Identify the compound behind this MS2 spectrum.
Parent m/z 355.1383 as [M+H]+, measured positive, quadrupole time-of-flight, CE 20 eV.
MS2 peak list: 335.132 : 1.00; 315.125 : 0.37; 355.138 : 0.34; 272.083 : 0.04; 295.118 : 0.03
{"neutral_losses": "FH (hydrogen fluoride) to 335.132", "formula": "C16H17F3N4O2", "name": "1-methyl-4-{3-[5-(trifluoromethyl)-1H-imidazol-2-yl]piperidine-1-carbonyl}-1,2-dihydropyridin-2-one", "smiles": "Cn1ccc(C(=O)N2CCCC(c3ncc(C(F)(F)F)[nH]3)C2)cc1=O"}
